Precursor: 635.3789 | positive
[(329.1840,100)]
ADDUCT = [2M+Na]+
NEUTRAL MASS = 306.1943
FORMULA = C17H26N2O3
FRAGMENTS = 329.1840 C17H26N2NaO3+
RDBE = 6
INSTRUMENT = Bruker timsTOF Pro 2
COLLISION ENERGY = 40 eV
CCS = 239.2
